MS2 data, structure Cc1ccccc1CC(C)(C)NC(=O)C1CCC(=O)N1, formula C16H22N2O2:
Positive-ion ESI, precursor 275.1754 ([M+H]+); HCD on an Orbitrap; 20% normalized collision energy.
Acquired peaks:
129.0655	100
84.0441	48
105.0696	14
147.1165	12
